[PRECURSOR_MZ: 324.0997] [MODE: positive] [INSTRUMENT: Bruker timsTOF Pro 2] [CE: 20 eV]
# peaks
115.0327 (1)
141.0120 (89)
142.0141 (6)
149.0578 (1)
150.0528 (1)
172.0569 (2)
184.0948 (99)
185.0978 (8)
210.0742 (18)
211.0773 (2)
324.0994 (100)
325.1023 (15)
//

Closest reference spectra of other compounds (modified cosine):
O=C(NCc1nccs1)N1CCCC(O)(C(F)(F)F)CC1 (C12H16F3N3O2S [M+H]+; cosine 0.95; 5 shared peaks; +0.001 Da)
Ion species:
[M+H]+
What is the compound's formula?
C12H16F3N3O2S
Detected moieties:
alcohol; urea; piperidine; thiazole; trifluoromethyl
In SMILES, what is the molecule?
Cc1cnc(NC(=O)N2CCC(C(O)C(F)(F)F)CC2)s1
